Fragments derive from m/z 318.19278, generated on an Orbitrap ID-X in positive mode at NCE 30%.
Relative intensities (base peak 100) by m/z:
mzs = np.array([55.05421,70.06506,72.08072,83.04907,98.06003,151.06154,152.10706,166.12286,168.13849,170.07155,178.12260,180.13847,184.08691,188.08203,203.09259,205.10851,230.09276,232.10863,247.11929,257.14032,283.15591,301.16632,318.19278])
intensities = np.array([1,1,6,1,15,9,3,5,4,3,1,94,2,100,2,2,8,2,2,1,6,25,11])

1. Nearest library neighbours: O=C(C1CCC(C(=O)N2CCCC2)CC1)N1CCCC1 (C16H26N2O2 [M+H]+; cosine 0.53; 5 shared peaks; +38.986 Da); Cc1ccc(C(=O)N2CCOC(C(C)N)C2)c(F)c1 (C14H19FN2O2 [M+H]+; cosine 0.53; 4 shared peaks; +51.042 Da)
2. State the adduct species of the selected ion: [M+H]+
3. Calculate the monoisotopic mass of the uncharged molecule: 317.1852
4. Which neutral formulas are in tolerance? C8H25ClFN9O (+0.1 ppm), C16H23N5O2 (+1.0 ppm), C11H26F3N5S (-1.9 ppm), C16H31NOS2 (+2.5 ppm), C15H28ClN3O2 (-4.7 ppm); 9 CHNOPSFCl formulas within 5 ppm
5. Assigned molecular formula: C16H23N5O2
6. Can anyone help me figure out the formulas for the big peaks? 301.16632 C16H21N4O2+, 188.08203 C10H10N3O+, 180.13847 C11H18NO+
7. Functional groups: amide, piperidine, pyrrolidine
8. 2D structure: n1ccnc(C(N)=O)c1N1CCC(CC(=O)N2CCCC2)CC1
